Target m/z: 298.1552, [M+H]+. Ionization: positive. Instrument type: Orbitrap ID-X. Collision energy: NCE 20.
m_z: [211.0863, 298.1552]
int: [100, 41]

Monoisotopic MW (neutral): 297.1477. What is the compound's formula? C17H19N3O2. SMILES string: O=C(Nc1cc(-c2cccnc2)ccc1C)N1CCOCC1.
